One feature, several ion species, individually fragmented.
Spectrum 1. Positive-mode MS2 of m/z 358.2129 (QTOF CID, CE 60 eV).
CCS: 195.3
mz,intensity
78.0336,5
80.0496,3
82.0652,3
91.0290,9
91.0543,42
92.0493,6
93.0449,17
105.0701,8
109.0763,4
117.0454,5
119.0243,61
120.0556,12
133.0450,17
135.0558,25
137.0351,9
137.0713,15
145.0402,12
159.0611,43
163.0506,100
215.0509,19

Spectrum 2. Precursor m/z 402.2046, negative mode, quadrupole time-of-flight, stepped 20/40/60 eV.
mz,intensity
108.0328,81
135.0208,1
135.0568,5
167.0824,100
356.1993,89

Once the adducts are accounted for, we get 357.2056 from 358.2129 as [M+H]+, 357.2064 from 402.2046 as [M+HCOO]-.
Formula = C20H27N3O3
Fragments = from the [M+H]+ precursor, 163.0506 C8H7N2O2+; 135.0558 C7H7N2O+; 119.0243 C6H3N2O+; 93.0449 C5H5N2+; 91.0543 C7H7+
Smiles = COCCn1cc(NC(=O)NC(CC(C)C)c2ccccc2)ccc1=O
